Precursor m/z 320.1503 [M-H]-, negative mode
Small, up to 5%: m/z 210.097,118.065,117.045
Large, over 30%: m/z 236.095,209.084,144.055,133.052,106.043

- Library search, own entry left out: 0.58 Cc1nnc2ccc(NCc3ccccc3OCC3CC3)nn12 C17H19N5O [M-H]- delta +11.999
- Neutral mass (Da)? 321.1590
- Candidate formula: C18H19N5O
- Annotated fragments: 144.055 C8H6N3-, 133.052 C6H5N4-, 117.045 C7H5N2-
- Present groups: amide, nitrile, benzene ring, pyrimidine
- Top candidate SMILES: Cc1cc(C#N)nc(NC(C)c2ccc(NC(=O)C3CC3)cc2)n1
- Instrument: Bruker timsTOF Pro 2
- Collision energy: 60 eV
- Collision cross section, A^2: 187.9
